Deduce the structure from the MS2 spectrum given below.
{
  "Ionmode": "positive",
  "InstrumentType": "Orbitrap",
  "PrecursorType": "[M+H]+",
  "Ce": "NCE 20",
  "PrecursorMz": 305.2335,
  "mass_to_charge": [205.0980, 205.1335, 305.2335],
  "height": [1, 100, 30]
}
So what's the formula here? C17H28N4O
Substructure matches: methoxy; tertiary amine; aniline nitrogen; benzene ring; piperidine; piperazine
Give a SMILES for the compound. COc1cc(N2CCC(N3CCN(C)CC3)CC2)ccc1N
